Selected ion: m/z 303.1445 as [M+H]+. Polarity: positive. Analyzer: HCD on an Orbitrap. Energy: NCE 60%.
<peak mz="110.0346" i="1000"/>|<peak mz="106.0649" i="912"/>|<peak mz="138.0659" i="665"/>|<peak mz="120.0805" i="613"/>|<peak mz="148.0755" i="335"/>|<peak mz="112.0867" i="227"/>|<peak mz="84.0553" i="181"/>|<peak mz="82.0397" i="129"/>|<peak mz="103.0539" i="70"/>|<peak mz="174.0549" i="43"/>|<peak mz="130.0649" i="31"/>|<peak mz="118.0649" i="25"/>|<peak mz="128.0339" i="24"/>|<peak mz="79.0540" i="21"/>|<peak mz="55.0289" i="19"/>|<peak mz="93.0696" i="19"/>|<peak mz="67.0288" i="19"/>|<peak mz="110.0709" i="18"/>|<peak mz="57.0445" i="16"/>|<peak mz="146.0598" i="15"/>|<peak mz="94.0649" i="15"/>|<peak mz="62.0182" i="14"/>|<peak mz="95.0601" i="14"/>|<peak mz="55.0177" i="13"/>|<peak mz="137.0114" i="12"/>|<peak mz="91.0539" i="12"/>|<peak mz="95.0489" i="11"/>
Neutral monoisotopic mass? 302.1379. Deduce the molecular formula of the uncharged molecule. C15H18N4O3. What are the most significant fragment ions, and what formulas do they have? 138.0659 C6H8N3O+; 110.0346 C4H4N3O+; 106.0649 C7H8N+. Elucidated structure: n1(CC)ccc(NC(=O)Nc2cccc(CCC(=O)O)c2)n1.
